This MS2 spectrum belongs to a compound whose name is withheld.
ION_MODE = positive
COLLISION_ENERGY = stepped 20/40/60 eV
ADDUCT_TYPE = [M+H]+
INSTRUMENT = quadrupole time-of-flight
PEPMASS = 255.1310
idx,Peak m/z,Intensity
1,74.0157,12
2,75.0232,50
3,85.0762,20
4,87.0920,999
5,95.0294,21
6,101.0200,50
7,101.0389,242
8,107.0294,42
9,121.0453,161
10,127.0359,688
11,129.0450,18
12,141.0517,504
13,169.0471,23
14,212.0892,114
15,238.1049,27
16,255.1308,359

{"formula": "C13H16F2N2O", "smiles": "C1CNCCN1C(=O)CCc1ccc(F)cc1F"}
